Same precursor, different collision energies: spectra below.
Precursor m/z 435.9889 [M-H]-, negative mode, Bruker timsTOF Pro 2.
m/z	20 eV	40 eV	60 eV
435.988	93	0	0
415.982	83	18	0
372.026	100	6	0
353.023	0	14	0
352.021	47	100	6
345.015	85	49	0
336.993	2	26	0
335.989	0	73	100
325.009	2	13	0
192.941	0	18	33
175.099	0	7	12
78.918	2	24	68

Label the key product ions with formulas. 415.982 C16H11BrN5O2S-; 175.099 C9H11N4-; 78.918 Br-
What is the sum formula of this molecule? C16H13BrFN5O2S
Structure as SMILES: CC(C)c1nnc2ccc(NS(=O)(=O)c3cc(Br)c(C#N)cc3F)cn12
